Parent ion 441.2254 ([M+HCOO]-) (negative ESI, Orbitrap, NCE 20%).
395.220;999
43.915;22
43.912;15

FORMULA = C21H28N6O2
SMILES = NC(=O)c1cc(C2CCCN(C(=O)c3ccc(N4CCCCCC4)nc3)C2)[nH]n1
